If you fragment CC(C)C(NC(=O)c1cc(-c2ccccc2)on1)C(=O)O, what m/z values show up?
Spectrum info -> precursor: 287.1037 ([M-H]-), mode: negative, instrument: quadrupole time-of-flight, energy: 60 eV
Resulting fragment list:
# m/z,Rel. Int.,ion
65.9988,38,C3NO-
77.0400,5,C6H5-
95.0258,3,C4H3N2O-
102.0349,89,
126.0345,31,C9H4N-
144.0456,100,C9H6NO-
Ion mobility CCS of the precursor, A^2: 176.7
